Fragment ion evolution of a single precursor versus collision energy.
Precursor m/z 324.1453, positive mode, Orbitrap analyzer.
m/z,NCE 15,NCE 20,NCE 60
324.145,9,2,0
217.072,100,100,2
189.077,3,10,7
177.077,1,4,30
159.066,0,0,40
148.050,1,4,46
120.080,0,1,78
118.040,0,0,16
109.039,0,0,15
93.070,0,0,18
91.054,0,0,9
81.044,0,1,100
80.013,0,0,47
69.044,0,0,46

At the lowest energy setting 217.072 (C10H9N4O2+) is the base peak; at the highest, 81.044 (C4H5N2+) is.
1. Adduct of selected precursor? [M+H]+
2. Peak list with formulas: 217.072 C10H9N4O2+; 189.077 C9H9N4O+; 177.077 C8H9N4O+; 159.066 C8H7N4+; 148.050 C7H6N3O+; 120.080 C8H10N+; 118.040 C6H4N3+; 109.039 C5H5N2O+
3. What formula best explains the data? C17H17N5O2
4. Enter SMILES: Cc1cccc(NC(=O)COc2cc(-n3cccn3)nc(C)n2)c1
